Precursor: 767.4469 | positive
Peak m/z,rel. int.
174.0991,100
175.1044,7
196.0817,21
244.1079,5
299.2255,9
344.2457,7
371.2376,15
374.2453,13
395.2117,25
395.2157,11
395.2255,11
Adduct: [2M+Na]+
Neutral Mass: 372.2274
Formula: C19H28N6O2
Smiles: CC(NC(=O)N1CCCC(c2ncc[nH]2)C1)c1nc(C2CCCCC2)no1
Instrument: Bruker timsTOF Pro 2
Collision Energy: 60 eV
Ccs: 274.8
